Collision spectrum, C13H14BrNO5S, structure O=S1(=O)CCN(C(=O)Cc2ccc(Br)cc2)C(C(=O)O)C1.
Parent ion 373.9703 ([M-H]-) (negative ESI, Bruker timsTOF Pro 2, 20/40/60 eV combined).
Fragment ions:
strong (>30%): 78.9191 [Br-] 134.0282 [C4H8NO2S-] 168.9661 [C7H6Br-] 237.9876 [C10H9BrNO-]
medium (5-30%): 178.0186 [C5H8NO4S-] 329.9798 [C12H13BrNO3S-]
weak (<5%): 238.9954
CCS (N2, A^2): 174.2
